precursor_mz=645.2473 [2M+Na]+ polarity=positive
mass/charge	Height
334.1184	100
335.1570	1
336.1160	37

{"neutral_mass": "311.1288", "formula": "C16H22ClNO3", "instrument": "Bruker timsTOF Pro 2", "collision_energy": "60 eV", "ccs": "252.6"}
